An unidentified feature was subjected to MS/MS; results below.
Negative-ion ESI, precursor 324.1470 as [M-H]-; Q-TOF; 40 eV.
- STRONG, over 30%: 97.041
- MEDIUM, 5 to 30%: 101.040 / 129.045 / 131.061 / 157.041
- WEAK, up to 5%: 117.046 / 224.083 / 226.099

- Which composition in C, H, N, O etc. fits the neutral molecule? C17H19N5O2
- Canonical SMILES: CCc1nc(C2CCCN2C(=O)Cc2n[nH]c3ccccc23)no1
